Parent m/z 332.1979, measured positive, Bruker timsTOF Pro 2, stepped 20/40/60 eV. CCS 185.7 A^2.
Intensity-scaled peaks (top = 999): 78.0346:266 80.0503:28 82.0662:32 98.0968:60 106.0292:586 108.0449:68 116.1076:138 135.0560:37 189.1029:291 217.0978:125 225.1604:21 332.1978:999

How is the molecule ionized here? [M+H]+. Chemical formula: C18H25N3O3. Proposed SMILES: CC1CN(C(=O)C2CCN(C(=O)c3cccnc3)CC2)CC(C)O1.
